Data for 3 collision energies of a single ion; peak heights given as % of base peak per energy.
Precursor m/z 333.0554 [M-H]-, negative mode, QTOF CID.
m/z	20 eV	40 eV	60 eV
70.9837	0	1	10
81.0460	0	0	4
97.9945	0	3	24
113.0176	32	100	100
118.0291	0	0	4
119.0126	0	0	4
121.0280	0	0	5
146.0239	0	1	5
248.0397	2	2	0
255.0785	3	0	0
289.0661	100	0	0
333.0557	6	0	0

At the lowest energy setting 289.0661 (C14H13N2O3S-) is the base peak; at the highest, 113.0176 (C4H5N2S-) is.
1. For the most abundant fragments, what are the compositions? 289.0661 C14H13N2O3S-, 113.0176 C4H5N2S-
2. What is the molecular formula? C15H14N2O5S
3. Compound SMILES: O=C(Cc1ccc2c(c1)OCCO2)NCc1nc(C(=O)O)cs1
